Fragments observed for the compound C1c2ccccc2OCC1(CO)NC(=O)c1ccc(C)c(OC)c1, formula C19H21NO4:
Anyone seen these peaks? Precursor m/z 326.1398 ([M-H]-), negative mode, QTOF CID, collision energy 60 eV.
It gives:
mzs: [106.0428,174.0560,133.0657,131.0496,93.0341,132.0448,158.0604,119.0490]
intensities: [100.0,56.4,32.7,23.3,16.1,11.6,10.2,10.0]
CCS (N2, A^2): 184.1
